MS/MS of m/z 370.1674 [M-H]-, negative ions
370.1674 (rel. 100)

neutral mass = 371.1746
formula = C22H21N5O
instrument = Orbitrap ID-X
collision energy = NCE 20
